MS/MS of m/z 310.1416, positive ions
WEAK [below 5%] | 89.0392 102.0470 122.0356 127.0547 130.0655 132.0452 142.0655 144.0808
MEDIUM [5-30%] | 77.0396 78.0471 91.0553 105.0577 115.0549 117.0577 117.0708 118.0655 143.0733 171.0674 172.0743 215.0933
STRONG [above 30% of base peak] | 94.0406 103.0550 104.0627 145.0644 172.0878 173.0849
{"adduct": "[M+H]+", "candidate_formulas": "C12H24NO6P (+0.6 ppm), C15H15N7O (+1.7 ppm), C13H20N5O2P (-3.7 ppm); 32 CHNOPSFCl formulas within 10 ppm", "formula": "C15H15N7O", "rdbe": "12", "groups": "amide, benzene ring", "smiles": "CC(NC(=O)c1nccnc1N)c1ccc(-n2ccnn2)cc1", "instrument": "Bruker timsTOF Pro 2", "collision_energy": "60 eV", "ccs": "184.3"}
